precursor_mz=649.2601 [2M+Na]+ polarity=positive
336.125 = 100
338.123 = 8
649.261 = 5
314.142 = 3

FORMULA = C15H23NO4S
FRAGMENTS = 336.125 C15H23NNaO4S+
INSTRUMENT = Bruker timsTOF Pro 2
COLLISION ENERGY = 20 eV
CCS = 253.1
